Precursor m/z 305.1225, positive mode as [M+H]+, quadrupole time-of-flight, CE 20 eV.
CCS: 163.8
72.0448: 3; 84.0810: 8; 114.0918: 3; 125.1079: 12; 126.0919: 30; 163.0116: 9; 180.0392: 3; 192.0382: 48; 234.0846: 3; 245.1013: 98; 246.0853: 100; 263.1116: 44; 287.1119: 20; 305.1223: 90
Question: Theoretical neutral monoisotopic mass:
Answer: 304.1147
Question: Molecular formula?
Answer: C12H15F3N4O2
Question: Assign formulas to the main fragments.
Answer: 287.1119 C12H14F3N4O+, 263.1116 C10H14F3N4O+, 246.0853 C10H11F3N3O+, 245.1013 C10H12F3N4+, 192.0382 C6H5F3N3O+, 163.0116 C5H2F3N2O+, 126.0919 C7H12NO+, 125.1079 C7H13N2+
Question: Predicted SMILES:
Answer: CC(=O)NCC1CCCN1C(=O)c1cc(C(F)(F)F)n[nH]1
